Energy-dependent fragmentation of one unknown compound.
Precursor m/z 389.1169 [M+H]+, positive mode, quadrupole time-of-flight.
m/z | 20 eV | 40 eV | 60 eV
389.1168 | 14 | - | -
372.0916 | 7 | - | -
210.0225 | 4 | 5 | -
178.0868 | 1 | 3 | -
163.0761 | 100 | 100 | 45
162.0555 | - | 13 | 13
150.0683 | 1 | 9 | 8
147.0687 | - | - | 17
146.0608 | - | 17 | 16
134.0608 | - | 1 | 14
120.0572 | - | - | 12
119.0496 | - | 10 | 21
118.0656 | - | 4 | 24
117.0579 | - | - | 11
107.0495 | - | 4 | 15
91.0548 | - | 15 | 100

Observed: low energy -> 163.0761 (C10H11O2+) base peak; high energy -> 91.0548 (C7H7+) base peak.
1. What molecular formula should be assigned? C19H20N2O5S
2. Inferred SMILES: O=C1CCc2cc(S(=O)(=O)NCCc3ccc4c(c3)OCCO4)ccc2N1
